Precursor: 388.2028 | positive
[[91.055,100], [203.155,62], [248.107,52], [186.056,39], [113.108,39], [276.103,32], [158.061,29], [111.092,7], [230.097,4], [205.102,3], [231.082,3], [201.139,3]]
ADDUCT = [M+H]+
FORMULA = C24H25N3O2
FRAGMENTS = 203.155 C13H19N2+; 186.056 C11H8NO2+; 158.061 C10H8NO+; 113.108 C6H13N2+; 111.092 C6H11N2+; 91.055 C7H7+
DIAGNOSTIC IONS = 91.055 = benzyl/tropylium
NAME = 3-{2-[(3aR,6aS)-5-benzyl-octahydropyrrolo[3,4-c]pyrrol-2-yl]-2-oxoethyl}-1,2-dihydroisoquinolin-1-one
SMILES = O=C(Cc1cc2ccccc2c(=O)[nH]1)N1CC2CN(Cc3ccccc3)CC2C1
INSTRUMENT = Bruker timsTOF Pro 2
COLLISION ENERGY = 40 eV
CCS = 189.6
